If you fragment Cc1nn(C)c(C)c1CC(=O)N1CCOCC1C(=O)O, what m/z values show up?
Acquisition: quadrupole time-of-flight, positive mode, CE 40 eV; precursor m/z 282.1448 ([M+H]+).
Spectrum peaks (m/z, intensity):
82.0659  3
123.0924  100
151.0873  5
169.0976  18
